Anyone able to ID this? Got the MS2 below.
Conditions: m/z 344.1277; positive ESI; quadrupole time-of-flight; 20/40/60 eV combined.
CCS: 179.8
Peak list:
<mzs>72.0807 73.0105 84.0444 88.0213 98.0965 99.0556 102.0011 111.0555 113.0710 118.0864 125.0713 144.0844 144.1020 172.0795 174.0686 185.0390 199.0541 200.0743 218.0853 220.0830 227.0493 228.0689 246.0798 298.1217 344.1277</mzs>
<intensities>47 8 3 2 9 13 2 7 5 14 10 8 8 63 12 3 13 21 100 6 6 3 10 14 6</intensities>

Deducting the [M+H]+ adduct from the precursor gives 344.1277 - 1.0073 = 343.1204 Da.
Tolerance 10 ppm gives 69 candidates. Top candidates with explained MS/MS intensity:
C14H21N3O5S +0.7 ppm, 98%
C12H23F2N3O2S2 +1.3 ppm, 93%
C9H22ClN7O3S +3.2 ppm, 93%
Fragment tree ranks C14H21N3O5S first (+0.7 ppm, RDBE 6).
Fragment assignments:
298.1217 C13H20N3O3S+, loss of formic acid (or H2O + CO) (CH2O2)
218.0853 C9H16NO3S+, loss of C5H6N2O2
200.0743 C9H14NO2S+, loss of C5H8N2O3
172.0795 C8H14NOS+, loss of C6H8N2O4
118.0864 C5H12NO2+, loss of C9H10N2O3S
99.0556 C4H7N2O+, loss of C10H15NO4S
72.0807 C4H10N+, loss of C10H12N2O5S; valine immonium
Likely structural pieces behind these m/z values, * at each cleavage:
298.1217 *C(NC(=O)CSC(C)C(=O)Nc1cc(C)on1)C(C)C
218.0853 *C(C)SCC(=O)NC(C(=O)O)C(C)C
172.0795 *C(C)SCC(=O)NC(*)C(C)C
118.0864 *NC(C(=O)O)C(C)C
Everything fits Cc1cc(NC(=O)C(C)SCC(=O)NC(C(=O)O)C(C)C)no1, a C14H21N3O5S molecule.
